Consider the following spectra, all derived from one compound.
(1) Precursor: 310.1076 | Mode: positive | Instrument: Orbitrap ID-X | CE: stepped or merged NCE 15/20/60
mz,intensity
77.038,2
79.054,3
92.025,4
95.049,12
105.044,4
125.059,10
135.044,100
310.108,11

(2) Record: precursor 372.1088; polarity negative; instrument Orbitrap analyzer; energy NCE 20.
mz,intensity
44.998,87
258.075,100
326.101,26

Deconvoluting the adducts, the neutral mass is 327.1109 from 310.1076 as [M+H-H2O]+; 327.1106 from 372.1088 as [M+HCOO]-.
1. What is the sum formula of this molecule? C18H17NO5
2. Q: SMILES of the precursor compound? COc1ccc(C(=O)NCC(O)(c2ccoc2)c2ccco2)cc1
3. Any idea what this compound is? N-[2-(furan-2-yl)-2-(furan-3-yl)-2-hydroxyethyl]-4-methoxybenzamide
